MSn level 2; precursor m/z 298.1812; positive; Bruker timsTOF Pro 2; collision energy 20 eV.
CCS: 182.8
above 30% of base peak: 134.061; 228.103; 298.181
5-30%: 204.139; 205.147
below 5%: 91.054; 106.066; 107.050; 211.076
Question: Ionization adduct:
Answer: [M+H]+
Question: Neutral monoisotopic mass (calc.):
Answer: 297.1729
Question: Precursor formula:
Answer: C19H24NO2+
Question: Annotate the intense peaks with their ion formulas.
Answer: 228.103 C14H14NO2+; 205.147 C13H19NO+; 204.139 C13H18NO+; 134.061 C8H8NO+
Question: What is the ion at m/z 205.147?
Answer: C13H19NO+
Question: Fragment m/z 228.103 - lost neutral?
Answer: C5H10
Question: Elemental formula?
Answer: C19H23NO2
Question: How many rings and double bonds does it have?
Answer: 9
Question: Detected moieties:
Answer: amide, benzene ring
Question: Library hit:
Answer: N-(3-methylbutan-2-yl)-4-(phenoxymethyl)benzamide
Question: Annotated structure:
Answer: CC(C)C(C)NC(=O)c1ccc(COc2ccccc2)cc1
